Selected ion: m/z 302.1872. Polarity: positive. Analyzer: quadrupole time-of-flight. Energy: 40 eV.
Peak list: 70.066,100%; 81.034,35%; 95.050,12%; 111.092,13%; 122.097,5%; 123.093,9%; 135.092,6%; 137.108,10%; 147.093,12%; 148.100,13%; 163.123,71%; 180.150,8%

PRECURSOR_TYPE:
[M+H]+
Best-fit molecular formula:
C17H23N3O2
What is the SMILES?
Cc1nn(C)c(C)c1C1CCCN1C(=O)CCc1ccco1
